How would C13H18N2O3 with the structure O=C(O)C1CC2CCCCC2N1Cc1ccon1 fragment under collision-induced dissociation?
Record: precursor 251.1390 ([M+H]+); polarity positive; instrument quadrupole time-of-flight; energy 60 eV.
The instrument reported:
mz,intensity
136.113,194
124.112,77
123.105,108
122.097,284
119.086,80
109.102,112
108.082,415
107.087,95
105.071,149
95.086,160
95.074,322
94.066,669
91.055,628
88.040,128
82.030,999
81.071,835
79.055,958
77.040,439
Collision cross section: 153.1
